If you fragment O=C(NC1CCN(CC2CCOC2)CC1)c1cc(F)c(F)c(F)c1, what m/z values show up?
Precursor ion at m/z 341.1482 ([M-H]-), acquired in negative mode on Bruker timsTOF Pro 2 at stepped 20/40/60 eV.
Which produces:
dominant [30-100%]: 341.149; 131.012; 111.006
intermediate [5-30%]: 90.999
Collision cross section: 185.0
